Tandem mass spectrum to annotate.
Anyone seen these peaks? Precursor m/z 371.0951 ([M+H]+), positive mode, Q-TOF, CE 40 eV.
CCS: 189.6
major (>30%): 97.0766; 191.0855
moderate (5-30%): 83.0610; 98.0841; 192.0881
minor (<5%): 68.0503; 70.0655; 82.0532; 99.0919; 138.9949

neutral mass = 370.0866
precursor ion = C15H20ClN4O3S+
fragments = 98.0841 C5H10N2+, 97.0766 C5H9N2+, 83.0610 C4H7N2+
formula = C15H19ClN4O3S
rdbe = 8
groups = tertiary amine, sulfonamide, benzene ring, piperazine, aryl chloride
smiles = CCS(=O)(=O)N1CCN(Cc2noc(-c3cccc(Cl)c3)n2)CC1
